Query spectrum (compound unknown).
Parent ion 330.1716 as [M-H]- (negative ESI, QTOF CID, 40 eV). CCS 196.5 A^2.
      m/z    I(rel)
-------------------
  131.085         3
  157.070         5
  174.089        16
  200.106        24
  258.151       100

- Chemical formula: C19H25NO4
- What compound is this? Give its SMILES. Cc1ccccc1C1CC1C(=O)N(CCC(=O)O)C1CCOCC1
- Name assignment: 3-{1-[2-(2-methylphenyl)cyclopropyl]-N-(oxan-4-yl)formamido}propanoic acid
